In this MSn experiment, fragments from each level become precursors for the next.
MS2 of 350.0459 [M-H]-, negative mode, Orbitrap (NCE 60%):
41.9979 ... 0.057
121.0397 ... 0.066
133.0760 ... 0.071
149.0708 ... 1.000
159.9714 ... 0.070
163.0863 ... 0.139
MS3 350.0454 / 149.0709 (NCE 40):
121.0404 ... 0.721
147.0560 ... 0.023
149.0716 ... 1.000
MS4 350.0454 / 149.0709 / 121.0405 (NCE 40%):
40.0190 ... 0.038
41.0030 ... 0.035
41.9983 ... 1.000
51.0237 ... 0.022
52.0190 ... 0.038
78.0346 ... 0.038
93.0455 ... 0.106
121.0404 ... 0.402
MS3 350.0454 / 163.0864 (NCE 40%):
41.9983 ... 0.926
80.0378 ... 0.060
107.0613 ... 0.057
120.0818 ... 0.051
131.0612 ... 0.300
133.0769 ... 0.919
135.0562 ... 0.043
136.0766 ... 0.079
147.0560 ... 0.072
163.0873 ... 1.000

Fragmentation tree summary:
C16H14Cl2N3O2-, minus C8H5Cl2NO gives C8H9N2O-, minus C2H4 gives C6H5N2O-
C16H14Cl2N3O2-, minus C7H3Cl2NO gives C9H11N2O-
{"formula": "C16H15Cl2N3O2", "smiles": "c1(NC(=O)Cn2cnc3c(c2=O)CCCC3)ccc(Cl)c(Cl)c1"}
